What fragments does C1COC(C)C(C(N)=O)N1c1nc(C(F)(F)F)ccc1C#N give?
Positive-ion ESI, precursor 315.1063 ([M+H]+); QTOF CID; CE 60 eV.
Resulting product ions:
data:
- [129.0450, 32, "C8H5N2+"]
- [151.0117, 86]
- [171.0171, 59, "C7H2F3N2+"]
- [180.0381, 30]
- [185.0505, 31]
- [186.0477, 76]
- [199.0491, 34, "C11H7N2O2+"]
- [206.0535, 100]
- [212.0440, 31, "C9H5F3N3+"]
- [212.0591, 43]
- [217.0422, 34]
- [226.0636, 30]
Ion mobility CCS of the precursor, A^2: 161.7
